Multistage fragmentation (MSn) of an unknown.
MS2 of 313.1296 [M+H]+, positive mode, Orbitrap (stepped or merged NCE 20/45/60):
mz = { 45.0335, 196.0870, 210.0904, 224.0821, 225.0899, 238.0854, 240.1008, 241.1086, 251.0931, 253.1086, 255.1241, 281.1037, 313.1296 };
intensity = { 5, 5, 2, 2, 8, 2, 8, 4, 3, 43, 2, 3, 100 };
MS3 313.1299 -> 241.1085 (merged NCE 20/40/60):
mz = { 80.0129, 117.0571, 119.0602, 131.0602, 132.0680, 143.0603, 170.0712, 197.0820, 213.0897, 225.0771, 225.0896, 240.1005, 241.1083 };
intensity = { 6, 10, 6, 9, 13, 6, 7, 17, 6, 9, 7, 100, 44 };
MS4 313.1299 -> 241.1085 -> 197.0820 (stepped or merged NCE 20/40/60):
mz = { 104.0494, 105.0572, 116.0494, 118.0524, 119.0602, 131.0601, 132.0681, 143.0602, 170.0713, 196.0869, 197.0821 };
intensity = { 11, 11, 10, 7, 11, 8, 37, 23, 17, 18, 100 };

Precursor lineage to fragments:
C16H17N4O3+ -(C3H4O2)-> C13H13N4O+ -(C2H4O)-> C11H9N4+
1. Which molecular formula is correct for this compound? C16H16N4O3
2. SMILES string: COCC(=O)Nc1ccc(-c2cn3nc(OC)ccc3n2)cc1
